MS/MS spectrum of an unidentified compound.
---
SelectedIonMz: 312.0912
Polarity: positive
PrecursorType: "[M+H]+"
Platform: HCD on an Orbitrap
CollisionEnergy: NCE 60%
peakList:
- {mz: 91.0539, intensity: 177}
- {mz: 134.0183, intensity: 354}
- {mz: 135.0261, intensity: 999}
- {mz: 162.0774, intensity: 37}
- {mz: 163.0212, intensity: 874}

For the [M+H]+ case the neutral comes to 312.0912 - 1.0073 = 311.0839 Da.
Elemental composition C15H13N5OS (-0.5 ppm, RDBE 12), picked from 26 formulas within 5 ppm.
The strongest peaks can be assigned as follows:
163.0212 C9H7OS+, loss of C6H7N5
162.0774 C7H8N5+, loss of C8H6OS
135.0261 C8H7S+, loss of C7H7N5O
134.0183 C8H6S+, loss of C7H8N5O
The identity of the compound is c1cc(-c2csc(CNc3ncnc4c3cnn4C)c2)co1, formula C15H13N5OS.
